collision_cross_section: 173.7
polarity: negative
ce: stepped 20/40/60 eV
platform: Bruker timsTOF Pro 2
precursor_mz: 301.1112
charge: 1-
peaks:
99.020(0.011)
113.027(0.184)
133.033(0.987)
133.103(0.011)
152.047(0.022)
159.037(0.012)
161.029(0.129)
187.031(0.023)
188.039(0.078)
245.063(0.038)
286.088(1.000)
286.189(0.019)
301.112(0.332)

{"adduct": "[M-H]-", "neutral_mass": "302.1179", "neutral_losses": "CH3 (a methyl radical) to 286.088", "formula": "C15H15FN4O2", "smiles": "COc1c(NC(=O)c2cc3c(F)cccc3[nH]2)c(C)nn1C"}
